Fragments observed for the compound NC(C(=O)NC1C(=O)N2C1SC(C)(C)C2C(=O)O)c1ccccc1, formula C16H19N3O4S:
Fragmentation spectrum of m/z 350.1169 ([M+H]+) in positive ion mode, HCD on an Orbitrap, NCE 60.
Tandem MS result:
70.0649 10
74.0056 4
79.0540 18
86.0057 4
87.0261 3
91.0540 8
106.0649 100
114.0007 16
114.0370 20
118.0649 19
121.0106 4
137.0708 3
146.0600 6
147.0262 3
160.0427 5
164.0529 3
